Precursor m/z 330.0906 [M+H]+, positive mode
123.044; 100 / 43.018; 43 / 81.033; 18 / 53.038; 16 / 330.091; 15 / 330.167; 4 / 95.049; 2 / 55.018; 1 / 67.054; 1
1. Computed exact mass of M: 329.0834
2. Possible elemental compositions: C16H15N3O3S (-0.3 ppm), C14H17FNO5P (+1.5 ppm), C11H16ClN7OS (+2.3 ppm), C10H16N7O2PS (+2.9 ppm); 36 CHNOPSFCl formulas within 5 ppm
3. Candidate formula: C16H15N3O3S
4. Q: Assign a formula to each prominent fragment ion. 123.044 C7H7O2+; 81.033 C5H5O+; 53.038 C4H5+
5. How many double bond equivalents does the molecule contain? 11
6. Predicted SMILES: Cc1cc(C(=O)N2CC(c3nc(-c4ccsc4)no3)C2)c(C)o1
7. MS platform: Orbitrap ID-X, MSn scans merged into one pseudo-MS2
8. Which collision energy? merged NCE 15/20/40/60
